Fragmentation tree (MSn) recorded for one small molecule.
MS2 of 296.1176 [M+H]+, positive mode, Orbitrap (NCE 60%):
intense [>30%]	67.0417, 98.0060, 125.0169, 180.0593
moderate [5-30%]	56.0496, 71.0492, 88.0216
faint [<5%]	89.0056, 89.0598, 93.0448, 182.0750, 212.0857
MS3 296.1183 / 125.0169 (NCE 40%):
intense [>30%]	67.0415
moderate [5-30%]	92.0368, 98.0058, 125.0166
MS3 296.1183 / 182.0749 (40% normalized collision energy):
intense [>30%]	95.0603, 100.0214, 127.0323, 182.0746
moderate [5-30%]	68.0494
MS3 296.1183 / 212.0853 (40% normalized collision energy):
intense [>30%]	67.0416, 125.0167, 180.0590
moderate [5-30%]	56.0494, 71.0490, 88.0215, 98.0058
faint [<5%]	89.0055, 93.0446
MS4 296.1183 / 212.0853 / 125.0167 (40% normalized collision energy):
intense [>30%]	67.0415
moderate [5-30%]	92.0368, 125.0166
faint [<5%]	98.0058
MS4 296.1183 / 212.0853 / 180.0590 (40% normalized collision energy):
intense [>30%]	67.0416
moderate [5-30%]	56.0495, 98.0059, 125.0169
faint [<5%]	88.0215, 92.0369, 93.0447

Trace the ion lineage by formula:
C12H18N5O2S+, minus C7H13N3O2 gives C5H5N2S+
C12H18N5O2S+, minus C4H6N2O2 gives C8H12N3S+
C12H18N5O2S+, minus C3H4N2O gives C9H14N3OS+, minus C4H9NO gives C5H5N2S+
C12H18N5O2S+, minus C3H4N2O gives C9H14N3OS+, minus CH4O gives C8H10N3S+
{"formula": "C12H17N5O2S", "smiles": "CCc1nsc(N2CC(OC)CC2c2nnc(C)o2)n1"}
